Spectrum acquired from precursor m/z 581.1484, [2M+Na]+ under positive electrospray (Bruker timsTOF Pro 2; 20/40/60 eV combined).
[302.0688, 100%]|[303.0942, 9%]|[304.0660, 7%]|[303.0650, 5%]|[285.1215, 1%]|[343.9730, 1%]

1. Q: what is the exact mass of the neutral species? 279.0790
2. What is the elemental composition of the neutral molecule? C11H13N5O2S
